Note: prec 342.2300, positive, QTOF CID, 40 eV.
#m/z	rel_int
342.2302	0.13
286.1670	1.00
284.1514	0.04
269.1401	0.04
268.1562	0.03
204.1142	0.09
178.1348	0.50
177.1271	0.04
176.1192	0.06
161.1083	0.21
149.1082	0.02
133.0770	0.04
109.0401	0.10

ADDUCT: [M+H]+
CANDIDATE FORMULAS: C19H27N5O (+3.4 ppm), C14H33FN3O3P (-4.8 ppm), C11H31N7O3S (+5.3 ppm), C16H33F2NO2S (+8.0 ppm); 17 CHNOPSFCl formulas within 10 ppm
FORMULA: C19H27N5O
SMILES: Cc1cc(C(=O)NCc2ccnc(N3CCCC3)c2)nn1C(C)(C)C
NAME: 1-tert-butyl-5-methyl-N-{[2-(pyrrolidin-1-yl)pyridin-4-yl]methyl}-1H-pyrazole-3-carboxamide
